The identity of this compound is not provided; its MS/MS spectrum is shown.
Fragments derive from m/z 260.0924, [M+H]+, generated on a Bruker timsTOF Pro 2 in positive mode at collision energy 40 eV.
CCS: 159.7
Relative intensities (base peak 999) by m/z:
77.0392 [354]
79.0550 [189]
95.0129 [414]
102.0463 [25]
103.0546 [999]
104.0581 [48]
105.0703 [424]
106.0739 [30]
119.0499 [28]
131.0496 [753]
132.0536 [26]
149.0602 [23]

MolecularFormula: C14H13NO4. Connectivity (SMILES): C(=O)(O)c1ccc(CCNC(=O)c2ccoc2)cc1.
